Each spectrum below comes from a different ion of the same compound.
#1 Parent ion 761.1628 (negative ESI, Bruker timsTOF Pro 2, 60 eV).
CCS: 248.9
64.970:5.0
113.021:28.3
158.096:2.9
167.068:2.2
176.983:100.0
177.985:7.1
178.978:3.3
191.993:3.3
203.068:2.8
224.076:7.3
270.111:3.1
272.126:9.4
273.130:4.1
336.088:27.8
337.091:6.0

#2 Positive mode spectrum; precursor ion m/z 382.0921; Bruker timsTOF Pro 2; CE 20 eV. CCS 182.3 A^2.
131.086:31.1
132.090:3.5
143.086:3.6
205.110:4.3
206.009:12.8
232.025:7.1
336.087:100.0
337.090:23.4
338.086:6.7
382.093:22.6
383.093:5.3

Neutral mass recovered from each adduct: 381.0850 from 761.1628 as [2M-H]-; 381.0848 from 382.0921 as [M+H]+.
{"formula": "C18H17F2NO4S", "fragments": "from the [2M-H]- precursor, 176.983 C6H3F2O2S-; 64.970 HO2S-", "smiles": "c1(C2(C(=O)O)CCN(S(=O)(=O)c3ccc(F)c(F)c3)CC2)ccccc1"}
